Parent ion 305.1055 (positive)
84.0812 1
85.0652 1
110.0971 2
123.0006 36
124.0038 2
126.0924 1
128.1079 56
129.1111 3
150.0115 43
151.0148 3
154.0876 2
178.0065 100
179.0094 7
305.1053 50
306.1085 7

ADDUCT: [M+H]+
NEUTRAL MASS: 304.0979
FORMULA: C16H17ClN2O2
RDBE: 9
SMILES: O=C(c1[nH]c2ccccc2c1Cl)N1CCOC2CCCC21
INSTRUMENT: Bruker timsTOF Pro 2
COLLISION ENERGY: 20/40/60 eV combined
CCS: 167.6
